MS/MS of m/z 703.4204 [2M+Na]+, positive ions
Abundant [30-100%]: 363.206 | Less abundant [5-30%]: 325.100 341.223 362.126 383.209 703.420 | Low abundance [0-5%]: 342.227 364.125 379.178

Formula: C21H28N2O2
Precursor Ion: C42H56N4NaO4+
Instrument: Bruker timsTOF Pro 2
Collision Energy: 20 eV
Ccs: 257.7
